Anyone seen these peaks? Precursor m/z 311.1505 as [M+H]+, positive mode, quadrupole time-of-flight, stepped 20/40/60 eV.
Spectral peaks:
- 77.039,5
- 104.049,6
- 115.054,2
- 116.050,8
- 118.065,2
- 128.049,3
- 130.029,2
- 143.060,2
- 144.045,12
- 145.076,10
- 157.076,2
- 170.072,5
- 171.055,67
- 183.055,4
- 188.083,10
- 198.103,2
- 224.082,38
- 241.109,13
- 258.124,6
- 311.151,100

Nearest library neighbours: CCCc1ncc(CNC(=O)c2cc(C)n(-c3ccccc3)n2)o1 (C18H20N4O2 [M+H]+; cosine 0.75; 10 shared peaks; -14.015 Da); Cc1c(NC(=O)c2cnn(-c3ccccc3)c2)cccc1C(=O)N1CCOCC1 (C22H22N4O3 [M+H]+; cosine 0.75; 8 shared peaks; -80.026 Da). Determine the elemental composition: C17H18N4O2. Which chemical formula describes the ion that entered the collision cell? C17H19N4O2+. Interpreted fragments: 241.109 C13H13N4O+; 224.082 C13H10N3O+; 188.083 C10H10N3O+; 171.055 C10H7N2O+; 145.076 C9H9N2+. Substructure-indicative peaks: 77.039 = phenyl. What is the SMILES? N#CCCn1ncc(C(=O)NC2CC(O)C2)c1-c1ccccc1. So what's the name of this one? 1-(2-cyanoethyl)-5-phenyl-N-[(1r,3r)-3-hydroxycyclobutyl]-1H-pyrazole-4-carboxamide.
